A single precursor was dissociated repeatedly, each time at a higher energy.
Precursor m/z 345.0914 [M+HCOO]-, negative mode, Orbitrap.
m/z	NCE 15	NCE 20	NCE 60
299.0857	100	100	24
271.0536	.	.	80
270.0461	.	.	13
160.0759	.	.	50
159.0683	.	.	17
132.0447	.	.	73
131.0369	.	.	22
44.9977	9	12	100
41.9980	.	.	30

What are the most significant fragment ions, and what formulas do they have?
299.0857 C16H15N2O2S-, 271.0536 C14H11N2O2S-, 270.0461 C14H10N2O2S-, 160.0759 C10H10NO-, 159.0683 C10H9NO-, 132.0447 C8H6NO-, 131.0369 C8H5NO-, 41.9980 CNO-
Deduce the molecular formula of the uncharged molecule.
C16H16N2O2S
SMILES:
CCN1C(=O)Cc2cc(C(=O)NCc3cccs3)ccc21
Identified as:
1-ETHYL-2-OXO-N-[(THIOPHEN-2-YL)METHYL]-2,3-DIHYDRO-1H-INDOLE-5-CARBOXAMIDE
